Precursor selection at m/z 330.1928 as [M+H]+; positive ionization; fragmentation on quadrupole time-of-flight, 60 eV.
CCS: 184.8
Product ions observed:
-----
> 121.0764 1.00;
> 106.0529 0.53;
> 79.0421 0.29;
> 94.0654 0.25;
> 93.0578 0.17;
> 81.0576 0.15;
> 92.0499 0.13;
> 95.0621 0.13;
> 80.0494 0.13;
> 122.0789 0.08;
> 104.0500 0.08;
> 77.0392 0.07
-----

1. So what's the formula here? C17H23N5O2
2. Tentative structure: CN(C)c1ccc(C(=O)N2CC(CO)C(c3cnn(C)c3)C2)nc1
3. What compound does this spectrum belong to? [(3S,4R)-1-[5-(dimethylamino)pyridine-2-carbonyl]-4-(1-methyl-1H-pyrazol-4-yl)pyrrolidin-3-yl]methanol
